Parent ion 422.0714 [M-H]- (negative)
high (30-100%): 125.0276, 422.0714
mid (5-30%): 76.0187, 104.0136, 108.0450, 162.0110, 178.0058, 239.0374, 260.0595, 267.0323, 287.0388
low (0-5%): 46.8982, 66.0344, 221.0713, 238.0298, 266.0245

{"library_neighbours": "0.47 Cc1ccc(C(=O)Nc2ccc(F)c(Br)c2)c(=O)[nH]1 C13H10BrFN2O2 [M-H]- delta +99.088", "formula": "C22H15ClFN3O3", "fragments": "287.0388 C15H9ClFN2O-; 267.0323 C15H8ClN2O-; 239.0374 C14H8ClN2-; 108.0450 C6H6NO-; 104.0136 C6H2NO-; 76.0187 C5H2N-; 66.0344 C4H4N-", "rdbe": "16", "smiles": "Cc1ccc(C(=O)Nc2ccc(Oc3ccnc4cc(Cl)ccc34)c(F)c2)c(=O)[nH]1", "name": "N-{4-[(7-chloroquinolin-4-yl)oxy]-3-fluorophenyl}-6-methyl-2-oxo-1,2-dihydropyridine-3-carboxamide", "instrument": "Orbitrap ID-X", "collision_energy": "merged NCE 20/45/60"}
